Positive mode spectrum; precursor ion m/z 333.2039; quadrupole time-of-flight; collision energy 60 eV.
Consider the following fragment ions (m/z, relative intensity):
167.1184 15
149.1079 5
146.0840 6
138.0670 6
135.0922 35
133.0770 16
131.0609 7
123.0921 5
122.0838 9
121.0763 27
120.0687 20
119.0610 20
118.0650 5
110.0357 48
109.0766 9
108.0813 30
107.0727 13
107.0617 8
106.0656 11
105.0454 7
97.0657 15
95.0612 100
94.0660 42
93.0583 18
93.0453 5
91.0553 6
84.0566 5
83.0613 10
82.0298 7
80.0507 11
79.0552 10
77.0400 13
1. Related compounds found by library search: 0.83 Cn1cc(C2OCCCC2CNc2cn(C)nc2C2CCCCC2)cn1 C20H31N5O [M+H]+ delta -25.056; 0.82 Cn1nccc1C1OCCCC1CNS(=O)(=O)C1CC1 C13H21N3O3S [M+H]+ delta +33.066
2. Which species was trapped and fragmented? [M+H]+
3. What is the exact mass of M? 332.1961
4. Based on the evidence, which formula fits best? C16H24N6O2
5. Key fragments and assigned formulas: 135.0922 C8H11N2+, 121.0763 C7H9N2+, 110.0357 C4H4N3O+, 95.0612 C5H7N2+, 94.0660 C6H8N+
6. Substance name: 1-ethyl-4-methyl-N-{[(2R,3S)-2-(1-methyl-1H-pyrazol-4-yl)oxan-3-yl]methyl}-1H-1,2,3-triazole-5-carboxamide
7. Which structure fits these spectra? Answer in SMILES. CCn1nnc(C)c1C(=O)NCC1CCCOC1c1cnn(C)c1
